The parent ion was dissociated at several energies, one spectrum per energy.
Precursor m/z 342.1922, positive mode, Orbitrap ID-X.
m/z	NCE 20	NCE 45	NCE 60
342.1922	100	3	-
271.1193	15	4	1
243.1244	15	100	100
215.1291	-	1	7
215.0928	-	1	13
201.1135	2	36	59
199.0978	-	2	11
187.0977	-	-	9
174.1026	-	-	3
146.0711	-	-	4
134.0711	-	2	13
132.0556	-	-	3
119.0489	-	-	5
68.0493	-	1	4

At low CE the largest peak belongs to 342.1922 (C18H24N5O2+); by high CE, 243.1244 (C13H15N4O+) is largest.
What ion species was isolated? [M+H]+. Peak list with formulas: 271.1193 C14H15N4O2+; 243.1244 C13H15N4O+; 215.0928 C11H11N4O+; 201.1135 C11H13N4+; 199.0978 C11H11N4+. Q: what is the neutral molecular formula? C18H23N5O2. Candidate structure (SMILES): O=C(C1CN(c2nccn3nc(C4CC4)cc23)CCO1)N1CCCC1.
